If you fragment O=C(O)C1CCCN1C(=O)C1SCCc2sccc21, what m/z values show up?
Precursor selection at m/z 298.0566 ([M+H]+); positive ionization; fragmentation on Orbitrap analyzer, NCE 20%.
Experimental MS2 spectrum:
70.065	146	C4H8N+
116.070	525	C5H10NO2+
154.998	999	C7H7S2+
252.051	57	C12H14NOS2+
298.057	138	C13H16NO3S2+
